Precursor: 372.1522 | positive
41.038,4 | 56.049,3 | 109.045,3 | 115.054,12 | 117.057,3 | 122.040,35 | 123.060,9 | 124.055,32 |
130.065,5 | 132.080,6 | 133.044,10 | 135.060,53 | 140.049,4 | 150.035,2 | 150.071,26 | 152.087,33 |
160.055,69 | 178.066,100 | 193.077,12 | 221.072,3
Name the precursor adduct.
[M+H]+
Formulas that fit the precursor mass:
C20H19F2N3O2 (+1.1 ppm), C12H26N3O8P (-2.2 ppm), C15H20ClF2N7 (+3.4 ppm), C10H20F3N9OS (-3.9 ppm); 43 CHNOPSFCl formulas within 5 ppm
Give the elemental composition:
C20H19F2N3O2
Precursor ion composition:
C20H20F2N3O2+
Formula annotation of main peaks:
193.077 C10H10FN2O+; 178.066 C10H9FNO+; 160.055 C10H7FN+; 152.087 C9H11FN+; 150.071 C9H9FN+; 135.060 C9H8F+; 124.055 C7H7FN+; 122.040 C7H5FN+
Present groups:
lactam, urea, benzene ring, aryl fluoride
Annotated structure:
O=C(NC1CCN(c2ccccc2F)C1=O)N1CCc2cc(F)ccc2C1
Which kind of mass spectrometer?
Orbitrap ID-X
Energy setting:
NCE 60
